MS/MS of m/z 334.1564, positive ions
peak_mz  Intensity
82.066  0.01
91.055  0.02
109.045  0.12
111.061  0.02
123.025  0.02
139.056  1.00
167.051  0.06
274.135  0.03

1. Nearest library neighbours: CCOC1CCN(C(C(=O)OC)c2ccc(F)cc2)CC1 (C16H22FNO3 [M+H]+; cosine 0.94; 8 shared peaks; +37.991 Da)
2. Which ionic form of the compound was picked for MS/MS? [M+H]+
3. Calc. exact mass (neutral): 333.1489
4. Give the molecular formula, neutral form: C17H20FN3O3
5. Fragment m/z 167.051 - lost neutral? C8H13N3O
6. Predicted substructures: ester, methoxy, tertiary amine, benzene ring, piperidine, aryl fluoride
7. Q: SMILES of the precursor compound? COC(=O)C(c1ccc(F)cc1)N1CCC(c2nc(C)no2)CC1
8. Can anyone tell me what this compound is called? methyl 2-(4-fluorophenyl)-2-[4-(3-methyl-1,2,4-oxadiazol-5-yl)piperidin-1-yl]acetate
9. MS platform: Bruker timsTOF Pro 2
10. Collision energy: 40 eV
11. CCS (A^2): 175.4
